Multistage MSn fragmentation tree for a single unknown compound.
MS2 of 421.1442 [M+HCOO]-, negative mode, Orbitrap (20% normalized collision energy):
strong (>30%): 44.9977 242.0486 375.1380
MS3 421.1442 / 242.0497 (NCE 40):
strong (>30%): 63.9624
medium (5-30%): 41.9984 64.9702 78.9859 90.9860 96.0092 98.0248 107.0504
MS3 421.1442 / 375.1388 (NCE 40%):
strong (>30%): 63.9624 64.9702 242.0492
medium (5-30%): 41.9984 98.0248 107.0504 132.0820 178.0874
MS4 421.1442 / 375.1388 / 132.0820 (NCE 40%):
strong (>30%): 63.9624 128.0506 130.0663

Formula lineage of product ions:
C20H25N2O6S-, minus C10H13NO2 gives C10H12NO4S-
C20H25N2O6S-, minus CH2O2 gives C19H23N2O4S-, minus C10H13NO4S gives C9H10N-
1. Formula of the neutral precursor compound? C19H24N2O4S
2. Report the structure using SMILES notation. O=C(NCC(=O)N1CCCc2ccccc21)C1CC12CCS(=O)(=O)CC2
